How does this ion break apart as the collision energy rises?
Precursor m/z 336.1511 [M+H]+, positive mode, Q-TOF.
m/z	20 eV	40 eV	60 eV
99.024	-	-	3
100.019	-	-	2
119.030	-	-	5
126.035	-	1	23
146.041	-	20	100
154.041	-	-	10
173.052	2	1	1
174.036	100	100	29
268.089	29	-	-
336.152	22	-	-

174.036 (C10H5FNO+) is most intense at low collision energy but is overtaken by 146.041 (C9H5FN+) at high collision energy.
1. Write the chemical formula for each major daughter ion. 268.089 C15H11FN3O+, 174.036 C10H5FNO+, 146.041 C9H5FN+
2. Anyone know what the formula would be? C20H18FN3O
3. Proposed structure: O=C(c1cc(F)cc2cccnc12)N(c1ccccn1)C1CCCC1
